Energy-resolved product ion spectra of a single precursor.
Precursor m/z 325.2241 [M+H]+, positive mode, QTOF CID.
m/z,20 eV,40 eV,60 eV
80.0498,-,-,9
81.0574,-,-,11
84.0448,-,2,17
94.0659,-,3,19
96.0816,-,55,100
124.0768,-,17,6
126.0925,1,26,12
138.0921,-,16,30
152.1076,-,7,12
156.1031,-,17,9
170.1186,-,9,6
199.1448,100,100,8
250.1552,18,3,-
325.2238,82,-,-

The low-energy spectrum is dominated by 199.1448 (C10H19N2O2+), the high-energy spectrum by 96.0816 (C6H10N+).
{"fragments": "250.1552 C13H20N3O2+, 199.1448 C10H19N2O2+, 156.1031 C8H14NO2+, 152.1076 C9H14NO+, 138.0921 C8H12NO+, 126.0925 C7H12NO+, 124.0768 C7H10NO+, 96.0816 C6H10N+", "formula": "C16H28N4O3", "smiles": "CC(O)CNC(=O)C1CCN(Cc2noc(C(C)(C)C)n2)CC1"}
